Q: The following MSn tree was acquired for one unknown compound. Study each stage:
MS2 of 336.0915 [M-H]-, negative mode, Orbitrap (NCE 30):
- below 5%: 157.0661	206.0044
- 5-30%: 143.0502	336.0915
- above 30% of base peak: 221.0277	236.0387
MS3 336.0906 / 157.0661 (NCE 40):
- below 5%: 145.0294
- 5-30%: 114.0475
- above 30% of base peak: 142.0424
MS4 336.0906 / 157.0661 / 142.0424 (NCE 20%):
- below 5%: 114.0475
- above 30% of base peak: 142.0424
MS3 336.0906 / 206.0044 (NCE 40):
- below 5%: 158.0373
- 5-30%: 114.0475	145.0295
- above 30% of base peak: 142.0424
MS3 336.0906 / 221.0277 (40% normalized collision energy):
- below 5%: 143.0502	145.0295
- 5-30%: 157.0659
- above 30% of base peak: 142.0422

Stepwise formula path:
C16H18NO5S-, minus C5H9NO4S gives C11H9O-, minus CH3 gives C10H6O-
C16H18NO5S-, minus C6H12NO2 gives C10H6O3S-
C16H18NO5S-, minus C5H9NO2 gives C11H9O3S-
Provide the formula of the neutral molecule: C16H19NO5S. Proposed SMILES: COc1ccc(S(=O)(=O)NC(C(=O)O)C(C)C)c2ccccc12.
